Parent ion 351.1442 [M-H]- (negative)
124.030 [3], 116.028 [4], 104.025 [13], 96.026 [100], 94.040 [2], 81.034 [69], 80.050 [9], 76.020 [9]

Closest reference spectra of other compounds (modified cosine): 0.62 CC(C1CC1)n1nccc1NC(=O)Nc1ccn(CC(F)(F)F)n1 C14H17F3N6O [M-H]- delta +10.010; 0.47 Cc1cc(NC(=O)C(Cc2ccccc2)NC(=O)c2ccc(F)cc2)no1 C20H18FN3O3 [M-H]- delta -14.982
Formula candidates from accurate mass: C17H19F3N4O (+1.1 ppm), C16H30Cl2N2S (+2.3 ppm), C13H21N8O2P (-2.9 ppm), C14H28N2O4S2 (+6.9 ppm); 61 CHNOPSFCl formulas within 10 ppm
What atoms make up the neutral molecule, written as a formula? C17H19F3N4O
Structure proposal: CC1(C)CC(NC(=O)Nc2ccn(CC(F)(F)F)n2)c2ccccc21
MS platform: Bruker timsTOF Pro 2
Collision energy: 60 eV
Collision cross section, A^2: 190.8
